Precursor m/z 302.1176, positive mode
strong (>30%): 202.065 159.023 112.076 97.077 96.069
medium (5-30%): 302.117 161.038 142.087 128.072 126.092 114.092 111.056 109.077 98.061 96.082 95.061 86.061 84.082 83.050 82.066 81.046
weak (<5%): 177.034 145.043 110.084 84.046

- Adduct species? [M+H]+
- Determine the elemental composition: C12H19N3O4S
- RDB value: 5
- Inferred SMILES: Cc1cnn(C)c1S(=O)(=O)N1CCOC2COCCC21
- What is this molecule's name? rac-5-[(4aR,8aR)-octahydropyrano[3,4-b][1,4]oxazine-1-sulfonyl]-1,4-dimethyl-1H-pyrazole
- MS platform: Bruker timsTOF Pro 2
- CE: 40 eV
- CCS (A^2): 166.8
